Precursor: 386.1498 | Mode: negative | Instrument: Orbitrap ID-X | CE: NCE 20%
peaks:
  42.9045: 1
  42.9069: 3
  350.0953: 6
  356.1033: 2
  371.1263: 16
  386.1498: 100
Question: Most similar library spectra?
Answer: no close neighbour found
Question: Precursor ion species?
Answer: [M-H]-
Question: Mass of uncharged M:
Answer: 387.1583
Question: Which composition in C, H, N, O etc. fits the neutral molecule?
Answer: C23H21N3O3
Question: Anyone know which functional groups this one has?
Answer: methoxy, aniline nitrogen, benzene ring, pyrimidine
Question: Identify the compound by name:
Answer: APS-2-79
Question: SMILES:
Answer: COc1cc2ncnc(Nc3ccc(Oc4ccccc4)cc3C)c2cc1OC
